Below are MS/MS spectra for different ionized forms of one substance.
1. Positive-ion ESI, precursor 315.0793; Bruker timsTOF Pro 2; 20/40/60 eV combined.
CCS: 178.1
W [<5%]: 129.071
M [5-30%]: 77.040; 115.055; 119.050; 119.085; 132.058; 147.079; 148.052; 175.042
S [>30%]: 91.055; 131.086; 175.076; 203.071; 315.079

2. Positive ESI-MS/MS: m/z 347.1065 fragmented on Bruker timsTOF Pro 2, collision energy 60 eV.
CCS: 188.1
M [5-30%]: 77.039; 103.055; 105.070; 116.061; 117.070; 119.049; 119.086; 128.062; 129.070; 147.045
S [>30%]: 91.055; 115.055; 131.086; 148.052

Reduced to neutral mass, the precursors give 346.0982 from 315.0793 as [M+H-CH3OH]+; 346.0992 from 347.1065 as [M+H]+.
Q: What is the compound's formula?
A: C17H18N2O4S
Q: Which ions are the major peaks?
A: from the [M+H]+ precursor, 148.052 C9H8O2+, 147.045 C9H7O2+, 131.086 C10H11+, 116.061 C9H8+, 115.055 C9H7+
Q: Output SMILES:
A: CCCc1cc(=O)oc2cc(Oc3nc(C(C)OC)ns3)ccc12
